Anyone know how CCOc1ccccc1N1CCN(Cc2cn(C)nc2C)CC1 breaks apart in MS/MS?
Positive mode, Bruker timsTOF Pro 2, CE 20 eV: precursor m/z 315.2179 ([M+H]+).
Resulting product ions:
109.076 (100), 205.134 (8), 213.032 (6), 315.219 (4)
CCS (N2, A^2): 181.2
